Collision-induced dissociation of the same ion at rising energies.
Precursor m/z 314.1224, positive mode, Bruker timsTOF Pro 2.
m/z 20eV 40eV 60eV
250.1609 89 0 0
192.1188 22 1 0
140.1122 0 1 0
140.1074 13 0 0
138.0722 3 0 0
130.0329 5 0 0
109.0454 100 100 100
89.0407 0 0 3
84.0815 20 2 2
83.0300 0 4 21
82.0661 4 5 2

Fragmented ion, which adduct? [M+H]+. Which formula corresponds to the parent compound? C15H20FNO3S. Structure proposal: C1CN(S(=O)(=O)Cc2cccc(F)c2)CCC1OCC=C.
